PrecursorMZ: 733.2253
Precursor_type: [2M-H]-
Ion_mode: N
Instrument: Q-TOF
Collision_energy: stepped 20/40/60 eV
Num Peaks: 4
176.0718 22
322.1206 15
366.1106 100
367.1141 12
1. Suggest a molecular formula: C19H17N3O5
2. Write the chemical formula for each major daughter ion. 366.1106 C19H16N3O5-, 322.1206 C18H16N3O3-, 176.0718 C10H10NO2-
3. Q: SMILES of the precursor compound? O=C(O)C1Cc2ccccc2CN1C(=O)CCc1nc(-c2ccoc2)no1
